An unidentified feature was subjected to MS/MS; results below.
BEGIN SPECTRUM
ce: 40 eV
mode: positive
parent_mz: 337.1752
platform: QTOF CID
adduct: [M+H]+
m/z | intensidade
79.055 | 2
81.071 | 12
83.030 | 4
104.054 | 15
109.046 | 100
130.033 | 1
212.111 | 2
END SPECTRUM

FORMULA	C18H25FN2OS
SMILES	O=C(C1CCC(NCc2ccc(F)cc2)CC1)N1CCSCC1
